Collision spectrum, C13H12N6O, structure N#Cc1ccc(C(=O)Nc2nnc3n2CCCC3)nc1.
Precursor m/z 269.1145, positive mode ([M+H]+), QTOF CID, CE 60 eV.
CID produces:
123.030 (1.000)(C4H3N4O+)  103.029 (0.679)(C6H3N2+)  165.078 (0.621)(C7H9N4O+)  124.038 (0.407)(C4H4N4O+)  105.045 (0.291)(C6H5N2+)  137.046 (0.268)(C5H5N4O+)  76.018 (0.225)(C5H2N+)  69.009 (0.214)  78.034 (0.103)(C5H4N+)  150.054 (0.065)(C6H6N4O+)  75.011 (0.038)(C5HN+)  111.030 (0.032)(C3H3N4O+)
CCS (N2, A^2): 163.1
